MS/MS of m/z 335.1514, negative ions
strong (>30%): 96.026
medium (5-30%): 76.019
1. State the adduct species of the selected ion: [M-H]-
2. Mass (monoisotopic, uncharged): 336.1598
3. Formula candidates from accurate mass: C12H25F4N2O2P (-0.9 ppm), C16H21FN4O3 (-3.2 ppm), C14H20F4N4O (+4.0 ppm); 42 CHNOPSFCl formulas within 10 ppm
4. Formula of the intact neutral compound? C16H21FN4O3
5. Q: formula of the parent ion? C16H20FN4O3-
6. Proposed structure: O=C(NC1CC(=O)N(CCN2CCOCC2)C1)c1ccncc1F
7. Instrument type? Bruker timsTOF Pro 2
8. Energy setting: 40 eV
9. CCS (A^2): 182.2
